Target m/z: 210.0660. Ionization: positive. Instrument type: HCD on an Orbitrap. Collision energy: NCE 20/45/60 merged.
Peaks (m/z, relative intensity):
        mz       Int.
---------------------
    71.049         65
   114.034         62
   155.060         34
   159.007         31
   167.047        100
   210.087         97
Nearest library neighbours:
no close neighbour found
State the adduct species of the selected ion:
[M+H-H2O]+
Formulas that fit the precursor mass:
C12H9N3O2 (-0.8 ppm), C7H10ClN7 (+2.9 ppm), C7H9F4N3O (+4.9 ppm), C7H12F3N3S (-4.9 ppm); 5 CHNOPSFCl formulas within 5 ppm
Which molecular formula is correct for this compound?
C12H9N3O2
Structure, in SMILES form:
Cc1cc(C(=O)O)nn1-c1cccc(C#N)c1
